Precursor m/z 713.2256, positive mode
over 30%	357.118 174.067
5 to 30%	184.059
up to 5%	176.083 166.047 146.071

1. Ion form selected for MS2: [2M+H]+
2. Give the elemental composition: C15H15F3N4O3
3. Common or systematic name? 1-{2,7-dimethylpyrazolo[1,5-a]pyrimidine-6-carbonyl}-3-(trifluoromethyl)pyrrolidine-3-carboxylic acid
4. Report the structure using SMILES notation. Cc1cc2ncc(C(=O)N3CCC(C(=O)O)(C(F)(F)F)C3)c(C)n2n1
5. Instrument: Bruker timsTOF Pro 2
6. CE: 60 eV
7. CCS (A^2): 252.3
